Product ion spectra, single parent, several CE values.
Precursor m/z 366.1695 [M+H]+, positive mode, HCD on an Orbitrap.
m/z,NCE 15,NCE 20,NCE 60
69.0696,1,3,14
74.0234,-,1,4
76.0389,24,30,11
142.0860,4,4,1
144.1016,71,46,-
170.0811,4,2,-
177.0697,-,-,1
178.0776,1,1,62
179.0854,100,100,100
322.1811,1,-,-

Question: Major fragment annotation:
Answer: 179.0854 C14H11+, 178.0776 C14H10+, 144.1016 C7H14NO2+, 76.0389 C2H6NO2+, 69.0696 C5H9+
Question: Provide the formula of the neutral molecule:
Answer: C22H23NO4
Question: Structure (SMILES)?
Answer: c12ccccc1-c1ccccc1C2COC(=O)N(CC(=O)O)C1CCCC1
Question: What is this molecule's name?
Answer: N-Fmoc-N-cyclopentylglycine
